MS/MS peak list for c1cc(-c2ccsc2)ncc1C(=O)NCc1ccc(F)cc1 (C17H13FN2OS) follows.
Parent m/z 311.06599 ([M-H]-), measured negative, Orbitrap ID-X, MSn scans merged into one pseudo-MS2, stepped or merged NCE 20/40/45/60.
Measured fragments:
above 30% of base peak: m/z 56.98033,134.00698,160.02232 [C9H6NS-],311.06534 [C17H12FN2OS-]
below 5%: m/z 90.03492 [C6H4N-],100.01930,120.02505,131.99137
